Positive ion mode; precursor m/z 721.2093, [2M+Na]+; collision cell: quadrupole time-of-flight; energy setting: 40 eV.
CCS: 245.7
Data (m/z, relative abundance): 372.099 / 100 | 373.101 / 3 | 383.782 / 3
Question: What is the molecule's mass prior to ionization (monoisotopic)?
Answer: 349.1096
Question: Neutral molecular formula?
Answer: C16H19N3O4S
Question: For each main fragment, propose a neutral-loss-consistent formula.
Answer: 372.099 C16H19N3NaO4S+
